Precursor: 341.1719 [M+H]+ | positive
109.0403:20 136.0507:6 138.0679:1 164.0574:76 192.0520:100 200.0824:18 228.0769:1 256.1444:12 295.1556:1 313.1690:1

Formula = C17H20N6O2
Fragments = 192.0520 C7H6N5O2+; 164.0574 C6H6N5O+
Smiles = CCC(C)c1ccc(NC(=O)Cn2nnc3c(cnn3C)c2=O)cc1
Instrument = Bruker timsTOF Pro 2
Collision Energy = 20 eV
Ccs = 185.3
